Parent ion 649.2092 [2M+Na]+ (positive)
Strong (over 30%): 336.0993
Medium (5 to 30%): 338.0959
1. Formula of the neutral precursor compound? C13H19N3O4S
2. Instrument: Bruker timsTOF Pro 2
3. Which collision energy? 20 eV
4. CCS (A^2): 239.9
